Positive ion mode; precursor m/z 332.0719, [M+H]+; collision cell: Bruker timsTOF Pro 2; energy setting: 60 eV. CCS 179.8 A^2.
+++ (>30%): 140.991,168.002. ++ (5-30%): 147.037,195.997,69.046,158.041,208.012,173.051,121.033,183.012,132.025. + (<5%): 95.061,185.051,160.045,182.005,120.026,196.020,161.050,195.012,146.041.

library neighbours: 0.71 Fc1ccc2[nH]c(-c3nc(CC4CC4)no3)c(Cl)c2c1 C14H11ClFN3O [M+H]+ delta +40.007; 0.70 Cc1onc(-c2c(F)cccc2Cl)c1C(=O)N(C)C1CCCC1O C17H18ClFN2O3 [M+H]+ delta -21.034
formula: C15H11ClFN5O
smiles: CC(c1noc(-c2[nH]c3ccc(F)cc3c2Cl)n1)n1ccnc1
